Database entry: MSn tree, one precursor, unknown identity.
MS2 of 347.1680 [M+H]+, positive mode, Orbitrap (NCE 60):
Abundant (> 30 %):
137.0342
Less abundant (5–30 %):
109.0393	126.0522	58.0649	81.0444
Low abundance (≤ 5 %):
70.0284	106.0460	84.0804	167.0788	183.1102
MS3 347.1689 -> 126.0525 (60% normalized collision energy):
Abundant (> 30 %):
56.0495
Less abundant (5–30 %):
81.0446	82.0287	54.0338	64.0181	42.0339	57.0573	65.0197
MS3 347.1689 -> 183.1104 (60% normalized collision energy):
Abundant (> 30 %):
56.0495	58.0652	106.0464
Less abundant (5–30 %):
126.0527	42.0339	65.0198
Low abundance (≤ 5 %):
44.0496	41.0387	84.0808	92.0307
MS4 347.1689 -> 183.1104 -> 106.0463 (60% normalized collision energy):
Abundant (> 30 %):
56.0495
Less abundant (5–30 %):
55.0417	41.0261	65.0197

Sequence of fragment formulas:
C15H22F3N4O2+ -(C11H15N3O2)-> C4H7F3N+
C15H22F3N4O2+ -(C8H8N2O2)-> C7H14F3N2+ -(C3H8FN)-> C4H6F2N+
Question: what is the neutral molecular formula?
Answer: C15H21F3N4O2
Question: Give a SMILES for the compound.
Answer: CCOc1ncccc1NC(=O)N1CCN(CC(F)(F)F)C(C)C1
